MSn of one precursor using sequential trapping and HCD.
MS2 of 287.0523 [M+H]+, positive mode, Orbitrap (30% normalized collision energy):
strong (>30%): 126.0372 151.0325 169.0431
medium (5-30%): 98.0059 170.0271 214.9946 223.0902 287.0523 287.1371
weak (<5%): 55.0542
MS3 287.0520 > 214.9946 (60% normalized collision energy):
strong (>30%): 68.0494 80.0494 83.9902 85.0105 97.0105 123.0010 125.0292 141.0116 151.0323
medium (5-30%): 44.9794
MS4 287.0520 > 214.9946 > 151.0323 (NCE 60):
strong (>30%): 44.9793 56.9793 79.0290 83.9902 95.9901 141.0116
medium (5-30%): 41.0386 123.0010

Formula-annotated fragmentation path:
C11H15N2O3S2+ -(C4H8O)-> C7H7N2O2S2+ -(O2S)-> C7H7N2S+
{"formula": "C11H14N2O3S2", "smiles": "O=S(=O)(NC(=O)c1cnc(C2CC2)s1)C1CCC1"}
